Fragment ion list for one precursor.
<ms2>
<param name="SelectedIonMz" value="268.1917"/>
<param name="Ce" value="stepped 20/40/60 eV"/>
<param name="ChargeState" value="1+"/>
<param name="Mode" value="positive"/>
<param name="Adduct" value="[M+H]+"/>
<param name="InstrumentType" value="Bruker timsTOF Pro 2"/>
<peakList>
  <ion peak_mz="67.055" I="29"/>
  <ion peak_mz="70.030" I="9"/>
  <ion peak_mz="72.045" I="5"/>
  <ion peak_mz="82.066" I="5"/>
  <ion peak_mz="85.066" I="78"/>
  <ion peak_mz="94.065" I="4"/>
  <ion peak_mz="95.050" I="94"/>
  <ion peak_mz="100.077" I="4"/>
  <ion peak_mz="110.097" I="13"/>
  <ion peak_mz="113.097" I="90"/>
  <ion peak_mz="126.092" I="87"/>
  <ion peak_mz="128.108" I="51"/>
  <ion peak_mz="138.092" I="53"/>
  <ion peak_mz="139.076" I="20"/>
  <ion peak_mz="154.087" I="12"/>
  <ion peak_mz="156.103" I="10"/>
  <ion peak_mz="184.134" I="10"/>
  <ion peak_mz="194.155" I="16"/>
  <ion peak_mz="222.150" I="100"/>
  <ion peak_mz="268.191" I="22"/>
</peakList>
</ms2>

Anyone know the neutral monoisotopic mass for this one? 267.1834
Looking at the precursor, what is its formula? C15H26NO3+
Key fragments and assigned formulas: 222.150 C13H20NO2+; 138.092 C8H12NO+; 128.108 C7H14NO+; 126.092 C7H12NO+; 113.097 C7H13O+; 95.050 C6H7O+; 85.066 C5H9O+; 67.055 C5H7+
What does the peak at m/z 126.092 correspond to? C7H12NO+
Which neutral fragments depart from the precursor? C2H6O (ethanol) to 222.150
Anyone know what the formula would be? C15H25NO3
Rings/DBs: 4
Key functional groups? amide
Structure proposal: C(=O)(N1CCOCC2(CC2)C1)C1(OCC)CCCC1
Record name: 8-(1-ethoxycyclopentanecarbonyl)-5-oxa-8-azaspiro[2.6]nonane
